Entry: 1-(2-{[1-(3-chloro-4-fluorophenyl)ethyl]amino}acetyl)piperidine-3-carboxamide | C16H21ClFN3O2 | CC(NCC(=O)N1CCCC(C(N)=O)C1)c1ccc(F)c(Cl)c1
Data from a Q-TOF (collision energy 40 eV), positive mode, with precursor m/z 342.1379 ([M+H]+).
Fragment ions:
157.0218 100
129.1027 94
112.0763 53
152.0708 37
84.0817 20
137.0157 18
121.0454 15
169.0980 13
101.0389 9
100.0759 7
186.1238 7
140.0711 4
141.1034 4
94.0655 3
